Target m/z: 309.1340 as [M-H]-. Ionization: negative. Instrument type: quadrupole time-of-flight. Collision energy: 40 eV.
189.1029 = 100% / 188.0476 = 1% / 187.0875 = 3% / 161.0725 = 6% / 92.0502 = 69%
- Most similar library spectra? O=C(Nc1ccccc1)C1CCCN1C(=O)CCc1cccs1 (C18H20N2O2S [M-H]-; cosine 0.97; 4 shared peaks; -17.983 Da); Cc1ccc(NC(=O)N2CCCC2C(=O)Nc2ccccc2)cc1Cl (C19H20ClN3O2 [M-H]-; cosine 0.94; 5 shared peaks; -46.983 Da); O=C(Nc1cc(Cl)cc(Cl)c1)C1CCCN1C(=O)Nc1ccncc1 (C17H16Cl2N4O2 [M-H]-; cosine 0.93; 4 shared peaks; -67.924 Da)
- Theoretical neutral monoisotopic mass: 310.1430
- What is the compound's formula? C17H18N4O2
- Label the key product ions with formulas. 189.1029 C11H13N2O-; 161.0725 C9H9N2O-; 92.0502 C6H6N-
- Compound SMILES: O=C(Nc1ccccc1)C1CCCN1C(=O)Nc1ccncc1
